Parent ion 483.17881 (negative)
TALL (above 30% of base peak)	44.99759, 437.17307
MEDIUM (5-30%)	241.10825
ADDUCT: [M+HCOO]-
NEUTRAL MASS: 438.1804
FORMULA: C25H22N6O2
FRAGMENTS: 437.17307 C25H21N6O2-
NEUTRAL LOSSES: CH2O2 (formic acid from the adduct) to 437.17307
SMILES: COc1ccccc1-n1nnc(C(=O)NCCc2c[nH]c3ccccc23)c1-c1ccccn1
INSTRUMENT: Orbitrap ID-X
COLLISION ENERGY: 15% (normalized)
